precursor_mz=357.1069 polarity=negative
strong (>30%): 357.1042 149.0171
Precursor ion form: [M-H]-
Determine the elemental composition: C22H18N2OS
Which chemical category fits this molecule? Diphenylmethanes
Name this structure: IGS-1.76
Predicted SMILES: O=C(CC(c1ccccc1)c1ccccc1)Nc1nc2ccccc2s1
Which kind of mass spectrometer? Orbitrap ID-X
Which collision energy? NCE 20%
